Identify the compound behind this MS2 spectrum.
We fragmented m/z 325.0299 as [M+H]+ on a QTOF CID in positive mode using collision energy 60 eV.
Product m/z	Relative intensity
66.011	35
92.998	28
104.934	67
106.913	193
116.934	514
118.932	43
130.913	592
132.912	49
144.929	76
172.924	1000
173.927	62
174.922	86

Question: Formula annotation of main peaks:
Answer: 172.924 C5H2BrO2+, 144.929 C4H2BrO+, 116.934 C3H2Br+
Question: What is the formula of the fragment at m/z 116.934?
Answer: C3H2Br+
Question: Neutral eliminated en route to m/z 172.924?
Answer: C7H12N4
Question: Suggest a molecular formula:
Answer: C12H13BrN4O2
Question: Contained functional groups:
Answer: amide; piperidine; furan; aryl bromide
Question: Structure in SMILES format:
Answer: O=C(c1ccoc1Br)N1CCCCC1c1nc[nH]n1
Question: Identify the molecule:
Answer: 1-(2-bromofuran-3-carbonyl)-2-(1H-1,2,4-triazol-3-yl)piperidine
